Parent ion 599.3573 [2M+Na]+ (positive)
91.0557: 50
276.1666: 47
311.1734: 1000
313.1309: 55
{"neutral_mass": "288.1838", "formula": "C17H24N2O2", "smiles": "Cc1ccc(CNC(=O)NC2CC23CCOCC3)c(C)c1", "instrument": "Bruker timsTOF Pro 2", "collision_energy": "20/40/60 eV combined", "ccs": "237.5"}
